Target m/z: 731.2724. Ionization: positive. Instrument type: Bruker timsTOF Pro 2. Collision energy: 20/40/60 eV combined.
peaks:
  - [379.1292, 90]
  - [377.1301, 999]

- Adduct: [2M+Na]+
- Suggest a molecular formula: C20H22N2O2S
